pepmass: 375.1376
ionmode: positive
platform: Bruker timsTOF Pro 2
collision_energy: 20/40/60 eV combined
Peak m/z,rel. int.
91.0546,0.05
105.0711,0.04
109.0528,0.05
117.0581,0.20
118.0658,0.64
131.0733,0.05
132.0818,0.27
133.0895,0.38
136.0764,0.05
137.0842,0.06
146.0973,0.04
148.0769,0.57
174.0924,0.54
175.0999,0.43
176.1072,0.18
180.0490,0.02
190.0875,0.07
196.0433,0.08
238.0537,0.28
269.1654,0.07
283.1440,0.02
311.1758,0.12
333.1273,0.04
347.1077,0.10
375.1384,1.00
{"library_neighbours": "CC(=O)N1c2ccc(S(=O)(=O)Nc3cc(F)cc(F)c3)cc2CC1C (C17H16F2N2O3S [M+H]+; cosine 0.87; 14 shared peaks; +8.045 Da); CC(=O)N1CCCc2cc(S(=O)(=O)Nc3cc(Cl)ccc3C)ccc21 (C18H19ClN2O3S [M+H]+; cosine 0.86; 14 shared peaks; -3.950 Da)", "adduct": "[M+H]+", "neutral_mass": "374.1300", "formula": "C19H22N2O4S", "rdbe": "10", "smiles": "c1c(NS(=O)(=O)c2ccc3c(c2)CC(C)N3C(C)=O)cccc1OCC", "name": "1-acetyl-N-(3-ethoxyphenyl)-2-methyl-2,3-dihydro-1H-indole-5-sulfonamide"}
